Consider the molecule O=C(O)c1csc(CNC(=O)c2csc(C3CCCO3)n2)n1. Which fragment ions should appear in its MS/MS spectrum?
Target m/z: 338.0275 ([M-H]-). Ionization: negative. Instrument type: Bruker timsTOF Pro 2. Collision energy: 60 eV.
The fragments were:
strong (>30%): 111.002 112.009 113.017 134.035 144.020 157.027 158.035 188.999 190.014
medium (5-30%): 70.983 124.009 187.991
CCS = 249.2
